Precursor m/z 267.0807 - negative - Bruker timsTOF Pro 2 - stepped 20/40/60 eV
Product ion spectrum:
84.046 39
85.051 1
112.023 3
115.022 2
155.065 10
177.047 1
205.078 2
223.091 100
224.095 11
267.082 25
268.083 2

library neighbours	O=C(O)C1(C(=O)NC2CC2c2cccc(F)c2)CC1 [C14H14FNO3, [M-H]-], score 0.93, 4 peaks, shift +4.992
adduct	[M-H]-
neutral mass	268.0882
formula	C12H16N2O3S
fragments	223.091 C11H15N2OS-; 155.065 C7H11N2S-; 84.046 C4H6NO-
name	1-{[3-(4-methyl-1,3-thiazol-2-yl)propyl]carbamoyl}cyclopropane-1-carboxylic acid
smiles	Cc1csc(CCCNC(=O)C2(C(=O)O)CC2)n1
